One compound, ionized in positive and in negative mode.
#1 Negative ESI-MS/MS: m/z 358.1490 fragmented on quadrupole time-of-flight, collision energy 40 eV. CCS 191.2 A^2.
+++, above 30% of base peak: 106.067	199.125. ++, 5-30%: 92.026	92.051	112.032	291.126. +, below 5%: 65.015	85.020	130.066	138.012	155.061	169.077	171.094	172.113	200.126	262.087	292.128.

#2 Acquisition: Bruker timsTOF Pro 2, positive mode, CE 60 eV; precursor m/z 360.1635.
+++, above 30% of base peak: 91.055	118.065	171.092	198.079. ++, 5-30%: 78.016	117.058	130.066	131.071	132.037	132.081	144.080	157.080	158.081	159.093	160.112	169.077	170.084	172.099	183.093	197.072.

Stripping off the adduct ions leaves 359.1563 from 358.1490 as [M-H]-, 359.1562 from 360.1635 as [M+H]+.
Q: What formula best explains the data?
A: C18H19F2N5O
Q: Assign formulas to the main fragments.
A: from the [M+H]+ precursor, 197.072 C12H9N2O+, 171.092 C11H11N2+, 132.037 C4H4F2N3+, 91.055 C7H7+
Q: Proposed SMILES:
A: CCCc1c(C(=O)Nc2cnn(C(F)F)c2)cnn1-c1ccc(C)cc1
Q: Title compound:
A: N-[1-(difluoromethyl)-1H-pyrazol-4-yl]-1-(4-methylphenyl)-5-propyl-1H-pyrazole-4-carboxamide
